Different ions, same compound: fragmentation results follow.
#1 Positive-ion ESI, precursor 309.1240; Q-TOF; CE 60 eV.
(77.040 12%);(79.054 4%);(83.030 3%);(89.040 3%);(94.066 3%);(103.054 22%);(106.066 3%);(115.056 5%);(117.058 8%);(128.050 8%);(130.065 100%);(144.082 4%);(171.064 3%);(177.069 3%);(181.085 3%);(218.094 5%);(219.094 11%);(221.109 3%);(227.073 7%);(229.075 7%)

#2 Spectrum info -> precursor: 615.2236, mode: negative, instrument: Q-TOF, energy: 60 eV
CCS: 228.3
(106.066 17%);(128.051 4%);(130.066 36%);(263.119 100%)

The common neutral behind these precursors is 308.1167 from 309.1240 as [M+H]+, 308.1154 from 615.2236 as [2M-H]-.
1. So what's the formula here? C18H16N2O3
2. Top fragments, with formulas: from the [2M-H]- precursor, 263.119 C17H15N2O-; 130.066 C9H8N-; 128.051 C9H6N-; 106.066 C7H8N-
3. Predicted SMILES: O=C(O)Cc1cccc(NC(=O)Cc2c[nH]c3ccccc23)c1
